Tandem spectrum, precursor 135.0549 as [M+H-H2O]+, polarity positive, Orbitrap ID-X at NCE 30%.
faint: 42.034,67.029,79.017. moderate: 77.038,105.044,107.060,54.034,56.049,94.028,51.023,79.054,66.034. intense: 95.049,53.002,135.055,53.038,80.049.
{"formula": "C7H8N2O2", "smiles": "O=C(O)c1cc(C2CC2)[nH]n1"}
